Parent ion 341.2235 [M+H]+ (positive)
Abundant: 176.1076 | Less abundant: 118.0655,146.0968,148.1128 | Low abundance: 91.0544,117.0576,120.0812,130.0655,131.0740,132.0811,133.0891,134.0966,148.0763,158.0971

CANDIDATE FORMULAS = C21H28N2O2 (+3.4 ppm), C16H28F4N2O (+7.2 ppm), C16H26F2N6 (-7.3 ppm), C15H33ClN2O4 (+9.8 ppm); 29 CHNOPSFCl formulas within 10 ppm
FORMULA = C21H28N2O2
FRAGMENTS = 176.1076 C11H14NO+; 148.1128 C10H14N+; 146.0968 C10H12N+
GROUPS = secondary amine, aniline nitrogen, benzene ring, morpholine
SMILES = CCOC(CNCc1ccccc1N1CCOCC1)c1ccccc1
INSTRUMENT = Bruker timsTOF Pro 2
COLLISION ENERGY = 40 eV
CCS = 181.5
